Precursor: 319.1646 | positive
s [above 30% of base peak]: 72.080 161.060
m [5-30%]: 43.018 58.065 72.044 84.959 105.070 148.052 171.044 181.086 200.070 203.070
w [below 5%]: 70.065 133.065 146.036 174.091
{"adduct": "[M+H]+", "formula": "C17H22N2O4", "rdbe": "8", "groups": "lactam, ketone, methoxy, tertiary amine, benzene ring", "smiles": "COc1ccccc1C1C(C(C)=O)=C(O)C(=O)N1CCN(C)C", "instrument": "Orbitrap ID-X", "collision_energy": "NCE 60%"}
